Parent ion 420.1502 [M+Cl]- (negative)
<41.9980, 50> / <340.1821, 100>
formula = C21H24FN3O3
fragments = 340.1821 C20H23FN3O-; 41.9980 CNO-
smiles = CC(C)(C)c1ccc(NC(=O)NCC2CN(c3ccc(F)cc3)C(=O)O2)cc1
instrument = Orbitrap ID-X
collision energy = NCE 30
